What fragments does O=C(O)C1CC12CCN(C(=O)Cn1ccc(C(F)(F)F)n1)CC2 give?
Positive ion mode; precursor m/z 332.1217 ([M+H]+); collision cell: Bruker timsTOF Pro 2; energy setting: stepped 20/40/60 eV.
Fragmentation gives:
77.0389  0.44
79.0544  0.17
91.0545  0.37
93.0702  0.61
99.0357  0.09
101.0202  0.14
103.0543  0.12
109.0651  0.24
120.0813  0.14
121.0652  0.73
138.0921  0.13
149.0325  1.00
178.0867  0.57
194.0539  0.31
206.0539  0.33
294.1055  0.35
314.1117  0.99
332.1220  0.16
